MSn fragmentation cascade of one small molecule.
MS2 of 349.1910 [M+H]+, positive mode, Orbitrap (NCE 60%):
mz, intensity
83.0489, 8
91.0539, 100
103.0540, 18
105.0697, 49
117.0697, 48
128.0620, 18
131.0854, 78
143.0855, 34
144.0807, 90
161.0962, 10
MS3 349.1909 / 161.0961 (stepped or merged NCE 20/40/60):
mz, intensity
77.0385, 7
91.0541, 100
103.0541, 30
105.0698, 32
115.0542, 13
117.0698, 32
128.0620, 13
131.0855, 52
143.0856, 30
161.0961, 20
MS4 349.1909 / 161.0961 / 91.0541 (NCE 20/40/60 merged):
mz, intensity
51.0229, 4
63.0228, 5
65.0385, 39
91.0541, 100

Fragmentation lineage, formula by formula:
C22H25N2O2+, minus C11H12N2O gives C11H13O+, minus C4H6O gives C7H7+
FORMULA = C22H24N2O2
SMILES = O=C(NCCc1c[nH]c2ccccc12)C1(c2ccccc2)CCOCC1
